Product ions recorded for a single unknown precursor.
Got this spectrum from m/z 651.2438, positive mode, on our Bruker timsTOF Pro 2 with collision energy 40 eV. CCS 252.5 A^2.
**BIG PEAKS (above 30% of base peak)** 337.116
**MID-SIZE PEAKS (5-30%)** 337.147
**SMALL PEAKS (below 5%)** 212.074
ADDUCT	[2M+Na]+
NEUTRAL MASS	314.1267
PRECURSOR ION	C34H36N4NaO8+
FRAGMENTS	337.116 C17H18N2NaO4+
FORMULA	C17H18N2O4
RDBE	10
GROUPS	carboxylic acid, amide, benzene ring, pyridine
SMILES	CCC(NC(=O)c1cccc(OCc2cccnc2)c1)C(=O)O
